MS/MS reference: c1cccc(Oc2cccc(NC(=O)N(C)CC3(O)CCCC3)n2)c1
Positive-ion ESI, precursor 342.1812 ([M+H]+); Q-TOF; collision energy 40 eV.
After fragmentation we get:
81.071; 3 <C6H9+> / 112.113; 13 <C7H14N+> / 170.061; 14 <C11H8NO+> / 187.088; 11 <C11H11N2O+> / 213.067; 100 <C12H9N2O2+>
Collision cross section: 183.2
